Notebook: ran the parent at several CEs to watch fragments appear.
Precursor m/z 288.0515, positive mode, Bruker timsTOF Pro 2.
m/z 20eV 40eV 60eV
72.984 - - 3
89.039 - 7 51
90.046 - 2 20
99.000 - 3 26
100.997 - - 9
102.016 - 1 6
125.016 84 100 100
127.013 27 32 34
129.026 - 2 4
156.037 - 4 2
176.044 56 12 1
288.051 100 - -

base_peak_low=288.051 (C12H10ClF3N3+); base_peak_high=125.016 (C7H6Cl+)
Q: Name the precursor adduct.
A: [M+H]+
Q: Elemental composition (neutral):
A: C12H9ClF3N3
Q: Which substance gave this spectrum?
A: N-[(2-chlorophenyl)methyl]-4-(trifluoromethyl)pyrimidin-2-amine
Q: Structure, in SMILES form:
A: FC(F)(F)c1ccnc(NCc2ccccc2Cl)n1
